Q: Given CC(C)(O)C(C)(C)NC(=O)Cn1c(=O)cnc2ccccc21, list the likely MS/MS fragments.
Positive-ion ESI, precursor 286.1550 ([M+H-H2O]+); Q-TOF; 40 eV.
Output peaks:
m/z = 131.0614; i = 100
m/z = 159.0557; i = 41
m/z = 187.0516; i = 19
m/z = 131.0673; i = 16
m/z = 83.0866; i = 7
CCS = 169.0
